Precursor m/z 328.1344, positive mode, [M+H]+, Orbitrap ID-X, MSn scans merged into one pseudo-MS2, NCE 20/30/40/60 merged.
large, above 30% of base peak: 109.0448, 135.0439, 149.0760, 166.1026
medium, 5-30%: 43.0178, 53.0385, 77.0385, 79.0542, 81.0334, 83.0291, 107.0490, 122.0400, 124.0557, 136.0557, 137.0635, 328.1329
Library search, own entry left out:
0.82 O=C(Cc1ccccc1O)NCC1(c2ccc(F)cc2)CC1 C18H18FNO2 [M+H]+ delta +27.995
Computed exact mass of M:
327.1271
What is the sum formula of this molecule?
C19H18FNO3
Q: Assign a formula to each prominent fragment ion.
166.1026 C10H13FN+, 149.0760 C10H10F+, 109.0448 C7H6F+
Can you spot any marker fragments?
109.0448 = fluorobenzyl; 77.0385 = phenyl
Which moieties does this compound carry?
amide, benzene ring, aryl fluoride
Structure, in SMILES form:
O=C(NCC1(c2ccc(F)cc2)CC1)C1COc2ccccc2O1
